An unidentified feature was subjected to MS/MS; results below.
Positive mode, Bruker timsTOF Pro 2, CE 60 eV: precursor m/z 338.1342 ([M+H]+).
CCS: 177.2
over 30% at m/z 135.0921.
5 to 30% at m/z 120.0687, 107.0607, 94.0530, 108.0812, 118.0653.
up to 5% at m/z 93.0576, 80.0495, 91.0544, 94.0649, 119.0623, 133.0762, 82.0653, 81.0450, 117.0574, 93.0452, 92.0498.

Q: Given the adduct [M+H]+, what is the neutral mass? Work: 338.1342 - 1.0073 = 337.1269 Da.
Accurate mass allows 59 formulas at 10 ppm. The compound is C16H20FN3O2S (+2.7 ppm, 8 rings plus double bonds).
Here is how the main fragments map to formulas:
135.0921 C8H11N2+, loss of C8H10FNO2S
120.0687 C7H8N2+, loss of C9H13FNO2S
118.0653 C8H8N+, loss of C8H13FN2O2S
107.0607 C6H7N2+, loss of C10H14FNO2S
94.0530 C5H6N2+, loss of C11H15FNO2S
93.0576 C6H7N+, loss of C10H14FN2O2S
91.0544 C7H7+, loss of C9H14FN3O2S
Fragment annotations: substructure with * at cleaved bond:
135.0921 *Cc1cn2c(n1)CCCC2
120.0687 *c1cn2c(n1)CCCC2
91.0544 *c1cccc(*)c1C
Annotated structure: 3-fluoro-N-({5H,6H,7H,8H-imidazo[1,2-a]pyridin-2-yl}methyl)-N,2-dimethylbenzene-1-sulfonamide (C16H20FN3O2S), Cc1c(F)cccc1S(=O)(=O)N(C)Cc1cn2c(n1)CCCC2
